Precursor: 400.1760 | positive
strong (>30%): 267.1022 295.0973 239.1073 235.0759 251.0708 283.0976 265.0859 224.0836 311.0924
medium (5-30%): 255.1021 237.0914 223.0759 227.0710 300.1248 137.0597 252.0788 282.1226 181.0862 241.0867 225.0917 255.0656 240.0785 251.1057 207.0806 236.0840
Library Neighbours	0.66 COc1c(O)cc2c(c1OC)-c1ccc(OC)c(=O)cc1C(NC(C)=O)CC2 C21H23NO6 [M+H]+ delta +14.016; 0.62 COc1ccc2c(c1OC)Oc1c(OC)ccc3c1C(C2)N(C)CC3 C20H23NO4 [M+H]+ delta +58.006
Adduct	[M+H]+
Candidate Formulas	C17H28F3NO4S (-1.0 ppm), C22H25NO6 (+1.3 ppm), C23H21N5O2 (-2.0 ppm); 46 CHNOPSFCl formulas within 5 ppm
Formula	C22H25NO6
Rdbe	11
Np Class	Alkaloids > Tyrosine alkaloids
Smiles	c1(=O)cc2c(ccc1OC)-c1c(cc(OC)c(OC)c1OC)CCC2NC(C)=O
Name	colchicine
Main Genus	Colchicum
Instrument	Orbitrap ID-X
Collision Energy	NCE 60
